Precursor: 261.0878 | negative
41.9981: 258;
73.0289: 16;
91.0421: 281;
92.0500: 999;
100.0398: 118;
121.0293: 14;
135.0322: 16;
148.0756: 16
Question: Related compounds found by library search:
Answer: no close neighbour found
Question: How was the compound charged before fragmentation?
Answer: [M+HCOO]-
Question: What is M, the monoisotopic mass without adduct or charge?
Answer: 216.0899
Question: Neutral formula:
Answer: C12H12N2O2
Question: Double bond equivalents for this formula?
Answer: 8
Question: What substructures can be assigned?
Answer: carboxylic acid, benzene ring, pyrazole
Question: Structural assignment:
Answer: Cc1cc(C)n(-c2cccc(C(=O)O)c2)n1
Question: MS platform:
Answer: Orbitrap ID-X
Question: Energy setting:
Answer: 60% (normalized)
